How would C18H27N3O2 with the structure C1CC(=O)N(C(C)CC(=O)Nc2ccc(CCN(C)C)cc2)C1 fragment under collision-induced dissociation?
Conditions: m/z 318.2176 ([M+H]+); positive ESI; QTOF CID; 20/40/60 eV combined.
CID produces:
**+++ >30%** 112.076	154.087
**++ 5-30%** 86.061	120.081	318.218
**+ <5%** 69.034	84.082	273.160
